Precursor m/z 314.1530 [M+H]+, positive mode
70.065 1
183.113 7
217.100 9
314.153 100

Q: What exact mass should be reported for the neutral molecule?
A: 313.1460
Q: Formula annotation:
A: C14H23N3O3S
Q: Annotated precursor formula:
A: C14H24N3O3S+
Q: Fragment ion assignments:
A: 217.100 C9H17N2O2S+, 183.113 C9H15N2O2+
Q: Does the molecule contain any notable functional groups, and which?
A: amide, lactam, tertiary amine, thioether, morpholine
Q: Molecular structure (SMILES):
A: O=C1NCCCC1N1CCOC(C(=O)N2CCSCC2)C1
Q: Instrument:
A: Orbitrap ID-X
Q: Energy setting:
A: NCE 20
